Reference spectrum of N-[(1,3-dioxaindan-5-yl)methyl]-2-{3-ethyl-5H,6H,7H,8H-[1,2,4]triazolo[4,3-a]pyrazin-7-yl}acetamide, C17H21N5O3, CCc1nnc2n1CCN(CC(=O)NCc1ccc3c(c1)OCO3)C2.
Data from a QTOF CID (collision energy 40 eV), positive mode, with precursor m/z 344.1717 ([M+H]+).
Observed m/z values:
135.045	100	C8H7O2+
152.106	12
110.072	7	C5H8N3+
151.099	7	C7H11N4+
165.114	7	C8H13N4+
344.172	6	C17H22N5O3+
137.108	4
139.099	4	C6H11N4+
CCS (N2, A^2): 173.4
